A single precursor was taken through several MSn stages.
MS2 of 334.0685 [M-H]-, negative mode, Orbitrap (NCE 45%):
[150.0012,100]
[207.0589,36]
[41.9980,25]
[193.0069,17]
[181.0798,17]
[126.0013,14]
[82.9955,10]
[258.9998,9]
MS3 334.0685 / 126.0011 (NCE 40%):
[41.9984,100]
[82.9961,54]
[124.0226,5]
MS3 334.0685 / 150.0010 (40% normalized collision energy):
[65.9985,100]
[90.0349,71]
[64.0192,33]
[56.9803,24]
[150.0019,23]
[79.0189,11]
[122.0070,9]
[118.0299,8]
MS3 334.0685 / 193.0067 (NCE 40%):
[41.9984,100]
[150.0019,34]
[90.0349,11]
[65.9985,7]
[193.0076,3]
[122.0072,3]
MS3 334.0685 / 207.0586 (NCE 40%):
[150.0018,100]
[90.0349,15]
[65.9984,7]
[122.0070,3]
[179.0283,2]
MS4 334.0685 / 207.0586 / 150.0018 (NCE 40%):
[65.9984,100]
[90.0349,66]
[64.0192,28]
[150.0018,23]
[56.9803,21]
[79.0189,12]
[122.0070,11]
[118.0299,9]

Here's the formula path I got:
C15H16N3O2S2-, minus C10H12N2OS gives C5H4NOS-
C15H16N3O2S2-, minus C8H12N2OS gives C7H4NOS-
C15H16N3O2S2-, minus C7H11NS gives C8H5N2O2S-
C15H16N3O2S2-, minus C5H5NOS gives C10H11N2OS-, minus C3H7N gives C7H4NOS-
Q: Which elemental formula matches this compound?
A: C15H17N3O2S2
Q: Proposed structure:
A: CCN1CCc2c(sc(NC(=O)c3cccs3)c2C(N)=O)C1
